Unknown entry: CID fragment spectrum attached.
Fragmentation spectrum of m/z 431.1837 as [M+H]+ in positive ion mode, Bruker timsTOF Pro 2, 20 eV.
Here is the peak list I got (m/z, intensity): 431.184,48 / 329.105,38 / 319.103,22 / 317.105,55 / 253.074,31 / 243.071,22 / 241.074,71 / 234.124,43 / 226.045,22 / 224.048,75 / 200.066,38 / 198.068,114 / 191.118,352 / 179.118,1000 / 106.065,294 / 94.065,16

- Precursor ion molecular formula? C22H28ClN4O3+
- Suggest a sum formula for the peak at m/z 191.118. C11H15N2O+
- Molecular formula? C22H27ClN4O3
- What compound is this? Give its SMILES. CC(C)NC(=O)Nc1ccc(CNC(=O)N2CCOC(c3ccccc3Cl)C2)cc1
